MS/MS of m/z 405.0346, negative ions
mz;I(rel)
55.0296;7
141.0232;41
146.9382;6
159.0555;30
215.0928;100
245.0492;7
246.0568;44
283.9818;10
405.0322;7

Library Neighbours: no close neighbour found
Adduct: [M-H]-
Neutral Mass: 406.0422
Candidate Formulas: C18H16Cl2N4OS (-0.8 ppm), C16H11F5N2O3S (+2.0 ppm), C23H12ClFO4 (+2.6 ppm); 135 CHNOPSFCl formulas within 5 ppm
Formula: C18H16Cl2N4OS
Precursor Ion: C18H15Cl2N4OS-
Smiles: Cn1c(CNC(=O)c2ccccc2)nnc1SCc1ccc(Cl)c(Cl)c1
Instrument: Orbitrap ID-X
Collision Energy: NCE 30
